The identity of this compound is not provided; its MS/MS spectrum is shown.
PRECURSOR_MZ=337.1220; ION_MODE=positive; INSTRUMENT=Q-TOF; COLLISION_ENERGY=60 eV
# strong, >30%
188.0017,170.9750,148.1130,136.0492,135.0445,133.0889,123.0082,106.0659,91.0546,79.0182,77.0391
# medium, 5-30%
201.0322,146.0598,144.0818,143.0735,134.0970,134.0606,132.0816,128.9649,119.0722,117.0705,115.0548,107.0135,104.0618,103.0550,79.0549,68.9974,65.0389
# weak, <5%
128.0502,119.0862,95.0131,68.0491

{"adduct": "[M+H]+", "formula": "C16H20N2O4S", "smiles": "Cc1oc(C(=O)N(C)c2cccc(C(C)C)c2)cc1S(N)(=O)=O"}
